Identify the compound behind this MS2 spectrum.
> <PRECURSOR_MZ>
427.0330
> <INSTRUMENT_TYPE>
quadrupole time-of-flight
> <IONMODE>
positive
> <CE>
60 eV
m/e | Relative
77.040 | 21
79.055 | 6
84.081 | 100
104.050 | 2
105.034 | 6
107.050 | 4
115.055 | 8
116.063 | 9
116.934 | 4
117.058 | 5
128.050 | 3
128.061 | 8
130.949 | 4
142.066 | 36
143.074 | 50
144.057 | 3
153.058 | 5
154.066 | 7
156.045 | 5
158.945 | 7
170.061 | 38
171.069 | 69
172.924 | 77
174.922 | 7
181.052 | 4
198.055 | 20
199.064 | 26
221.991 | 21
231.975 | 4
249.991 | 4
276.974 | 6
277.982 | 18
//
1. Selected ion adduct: [M+H]+
2. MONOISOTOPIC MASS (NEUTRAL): 426.0249
3. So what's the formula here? C17H19BrN2O4S
4. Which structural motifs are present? amide, sulfonamide, benzene ring, piperidine, furan, aryl bromide
5. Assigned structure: Cc1ccc(S(=O)(=O)N2CCCCC2)cc1NC(=O)c1ccc(Br)o1
